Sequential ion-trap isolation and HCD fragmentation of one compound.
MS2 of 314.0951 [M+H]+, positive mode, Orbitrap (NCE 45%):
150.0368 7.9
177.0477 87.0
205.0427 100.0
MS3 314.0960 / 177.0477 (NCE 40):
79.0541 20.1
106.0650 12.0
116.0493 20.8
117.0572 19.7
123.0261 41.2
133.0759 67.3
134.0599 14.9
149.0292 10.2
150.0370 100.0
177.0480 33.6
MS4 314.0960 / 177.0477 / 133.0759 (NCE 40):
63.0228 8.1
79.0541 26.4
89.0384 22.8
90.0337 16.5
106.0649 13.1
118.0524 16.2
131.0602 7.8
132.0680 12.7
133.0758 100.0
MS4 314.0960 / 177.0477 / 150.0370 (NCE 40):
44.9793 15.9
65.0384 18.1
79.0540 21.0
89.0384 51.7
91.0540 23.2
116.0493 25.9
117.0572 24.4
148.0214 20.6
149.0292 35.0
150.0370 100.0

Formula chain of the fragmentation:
C16H16N3O2S+, minus C7H7NO2 gives C9H9N2S+, minus CS gives C8H9N2+
C16H16N3O2S+, minus C7H7NO2 gives C9H9N2S+, minus CHN gives C8H8NS+
FORMULA	C16H15N3O2S
SMILES	Cc1cc(C)c2c(N)c(C(=O)Nc3cccc(O)c3)sc2n1
NAME	3-amino-N-(3-hydroxyphenyl)-4,6-dimethylthieno[2,3-b]pyridine-2-carboxamide
